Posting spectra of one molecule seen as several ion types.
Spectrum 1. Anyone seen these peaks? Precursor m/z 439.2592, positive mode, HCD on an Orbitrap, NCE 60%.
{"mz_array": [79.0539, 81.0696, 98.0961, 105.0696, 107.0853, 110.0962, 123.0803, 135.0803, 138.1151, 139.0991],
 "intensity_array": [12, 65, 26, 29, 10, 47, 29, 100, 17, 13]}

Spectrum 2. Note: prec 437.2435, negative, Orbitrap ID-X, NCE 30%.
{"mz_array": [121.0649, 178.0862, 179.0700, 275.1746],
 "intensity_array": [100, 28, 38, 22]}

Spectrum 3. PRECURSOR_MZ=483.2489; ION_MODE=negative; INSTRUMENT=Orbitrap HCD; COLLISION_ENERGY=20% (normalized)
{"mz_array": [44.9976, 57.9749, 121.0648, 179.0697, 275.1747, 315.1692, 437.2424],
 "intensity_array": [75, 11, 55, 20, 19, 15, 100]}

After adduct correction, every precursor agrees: 438.2519 from 439.2592 as [M+H]+; 438.2508 from 437.2435 as [M-H]-; 438.2507 from 483.2489 as [M+HCOO]-.
Molecular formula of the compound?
C26H34N2O4
Which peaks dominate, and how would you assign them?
from the [M-H]- precursor, 275.1746 C16H23N2O2-, 178.0862 C10H12NO2-, 121.0649 C8H9O-
In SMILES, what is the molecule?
Cc1ccc(C)c(OCC(=O)NC2CCCCC2NC(=O)COc2cc(C)ccc2C)c1
